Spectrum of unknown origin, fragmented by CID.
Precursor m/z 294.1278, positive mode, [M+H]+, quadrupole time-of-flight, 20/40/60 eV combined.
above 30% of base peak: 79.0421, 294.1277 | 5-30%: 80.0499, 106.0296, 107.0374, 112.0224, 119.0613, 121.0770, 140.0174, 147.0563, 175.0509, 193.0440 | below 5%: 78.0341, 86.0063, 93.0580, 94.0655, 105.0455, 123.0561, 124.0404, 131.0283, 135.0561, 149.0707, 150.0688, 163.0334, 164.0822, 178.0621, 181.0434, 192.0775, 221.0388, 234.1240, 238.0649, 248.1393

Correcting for [M+H]+, the parent compound comes out at 294.1278 - 1.0073 = 293.1205 Da.
Accurate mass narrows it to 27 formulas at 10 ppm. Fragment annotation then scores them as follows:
C11H20FN3O3S -1.4 ppm, 62%
C9H14F3N7O -2.3 ppm, 62%
C14H19N3O2S +2.5 ppm, 98%
C11H18ClF2N5 -4.6 ppm, 65%
C9H20ClN7S +5.4 ppm, 89%
Peak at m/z 131.0283: consistent with C4H7N2OS+ from C14H19N3O2S, impossible for C9H20ClN7S.
Best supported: C14H19N3O2S, mass error +2.5 ppm, RDBE 7.
Key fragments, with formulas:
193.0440 C9H9N2OS+, loss of C5H11NO
147.0563 C8H7N2O+, loss of C6H13NOS
107.0374 C6H5NO+, loss of C8H15N2OS
80.0499 C5H6N+, loss of C9H14N2O2S
79.0421 C5H5N+, loss of C9H15N2O2S
With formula C14H19N3O2S, the structure that explains the spectrum is CC(C)(C)NC(=O)C1CSCN1C(=O)c1ccncc1.
